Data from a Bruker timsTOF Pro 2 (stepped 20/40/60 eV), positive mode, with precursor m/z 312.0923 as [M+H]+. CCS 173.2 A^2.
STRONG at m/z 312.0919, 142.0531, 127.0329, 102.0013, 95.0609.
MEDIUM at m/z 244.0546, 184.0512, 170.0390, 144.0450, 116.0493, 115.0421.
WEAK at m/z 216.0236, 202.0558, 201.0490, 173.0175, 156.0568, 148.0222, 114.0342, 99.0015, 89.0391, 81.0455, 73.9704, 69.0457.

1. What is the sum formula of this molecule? C15H13N5OS
2. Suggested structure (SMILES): c1ccc2c(-c3nnc(SCCn4cccn4)o3)c[nH]c2c1
